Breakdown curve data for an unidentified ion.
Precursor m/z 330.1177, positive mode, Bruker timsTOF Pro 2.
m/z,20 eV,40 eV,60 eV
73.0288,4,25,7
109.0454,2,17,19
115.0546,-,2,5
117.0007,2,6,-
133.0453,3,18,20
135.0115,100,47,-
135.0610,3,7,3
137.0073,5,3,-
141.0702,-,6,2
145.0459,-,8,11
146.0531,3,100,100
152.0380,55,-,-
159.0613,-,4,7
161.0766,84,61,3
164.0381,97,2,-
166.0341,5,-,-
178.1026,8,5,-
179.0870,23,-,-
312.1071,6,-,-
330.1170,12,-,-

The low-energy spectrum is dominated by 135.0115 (C4H7O3S+), the high-energy spectrum by 146.0531 (C10H7F+).
Question: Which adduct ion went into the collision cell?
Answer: [M+H]+
Question: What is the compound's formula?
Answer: C15H20FNO4S
Question: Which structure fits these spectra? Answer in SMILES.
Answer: CS(=O)(=O)CCC(=O)NCC1CCOC1c1ccc(F)cc1
